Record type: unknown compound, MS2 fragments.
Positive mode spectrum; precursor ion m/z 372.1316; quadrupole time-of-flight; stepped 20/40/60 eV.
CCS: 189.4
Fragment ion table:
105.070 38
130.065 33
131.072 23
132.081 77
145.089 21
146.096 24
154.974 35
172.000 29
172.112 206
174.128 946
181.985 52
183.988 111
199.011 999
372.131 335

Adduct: [M+H]+
Formula: C18H21N5S2
Groups: aniline nitrogen, thioether, benzene ring, pyrrolidine, thiazole, pyrimidine
Smiles: CSc1nc2ncnc(NC(C)c3cccc(N4CCCC4)c3)c2s1
